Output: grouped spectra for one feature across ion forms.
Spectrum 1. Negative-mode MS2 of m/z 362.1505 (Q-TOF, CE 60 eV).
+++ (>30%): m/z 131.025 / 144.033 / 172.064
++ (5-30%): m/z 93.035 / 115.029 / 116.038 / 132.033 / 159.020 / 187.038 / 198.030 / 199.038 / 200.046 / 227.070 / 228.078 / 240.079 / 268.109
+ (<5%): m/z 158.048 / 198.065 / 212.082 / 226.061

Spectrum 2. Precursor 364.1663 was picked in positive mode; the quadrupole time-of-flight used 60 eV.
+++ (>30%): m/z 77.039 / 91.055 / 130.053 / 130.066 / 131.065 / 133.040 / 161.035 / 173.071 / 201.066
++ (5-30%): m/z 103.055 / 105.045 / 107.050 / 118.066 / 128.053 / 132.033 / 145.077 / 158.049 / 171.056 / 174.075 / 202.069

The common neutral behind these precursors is 363.1578 from 362.1505 as [M-H]-, 363.1590 from 364.1663 as [M+H]+.
Q: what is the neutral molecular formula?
C21H21N3O3
Annotate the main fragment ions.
from the [M-H]- precursor, 240.079 C13H10N3O2-, 200.046 C10H6N3O2-, 172.064 C10H8N2O-, 144.033 C8H4N2O-, 131.025 C7H3N2O-
Elucidated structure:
O=C(c1ccc2c(c1)[nH]c(=O)n2C1CC1)N1CC(COc2ccccc2)C1
